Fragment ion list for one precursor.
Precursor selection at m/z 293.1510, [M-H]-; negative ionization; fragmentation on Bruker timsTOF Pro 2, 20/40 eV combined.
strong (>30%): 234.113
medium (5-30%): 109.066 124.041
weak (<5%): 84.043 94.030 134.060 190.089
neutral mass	294.1580
precursor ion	C15H21N2O4-
fragments	234.113 C13H16NO3-, 124.041 C6H6NO2-, 109.066 C7H9O-
formula	C15H22N2O4
rdbe	6
groups	amide, alcohol, piperidine, furan
smiles	CC(C)c1ccoc1C(=O)N1CCCC(O)(CC(N)=O)C1
